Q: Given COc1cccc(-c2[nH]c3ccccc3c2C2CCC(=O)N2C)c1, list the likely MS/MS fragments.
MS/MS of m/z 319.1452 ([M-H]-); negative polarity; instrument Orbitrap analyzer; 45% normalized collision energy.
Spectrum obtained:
231.0672 9 C16H9NO-
232.0758 71 C16H10NO-
244.0757 6 C17H10NO-
246.0915 100 C17H12NO-
247.0989 16 C17H13NO-
260.1075 13 C18H14NO-
261.1149 19 C18H15NO-
262.1227 52 C18H16NO-
319.1437 22 C20H19N2O2-
